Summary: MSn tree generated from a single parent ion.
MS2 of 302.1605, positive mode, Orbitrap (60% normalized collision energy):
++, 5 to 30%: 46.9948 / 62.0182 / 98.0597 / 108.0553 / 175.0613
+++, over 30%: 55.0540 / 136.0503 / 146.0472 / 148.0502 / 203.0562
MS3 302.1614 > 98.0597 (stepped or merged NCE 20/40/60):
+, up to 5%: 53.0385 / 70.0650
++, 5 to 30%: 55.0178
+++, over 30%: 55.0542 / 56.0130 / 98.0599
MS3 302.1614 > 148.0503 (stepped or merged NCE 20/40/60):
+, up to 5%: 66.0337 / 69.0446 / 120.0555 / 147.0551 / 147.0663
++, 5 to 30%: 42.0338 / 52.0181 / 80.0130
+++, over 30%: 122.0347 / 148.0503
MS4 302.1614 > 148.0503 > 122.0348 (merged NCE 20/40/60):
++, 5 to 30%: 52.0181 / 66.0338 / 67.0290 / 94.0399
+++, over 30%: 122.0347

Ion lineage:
C15H20N5O2+ -(C10H12N4O)-> C5H8NO+
C15H20N5O2+ -(C8H14N2O)-> C7H6N3O+ -(C2H2)-> C5H4N3O+
ADDUCT: [M+H]+
FORMULA: C15H19N5O2
SMILES: CCOc1ccc(-n2ncc(C(=O)N3CCCC3)c2C)nn1
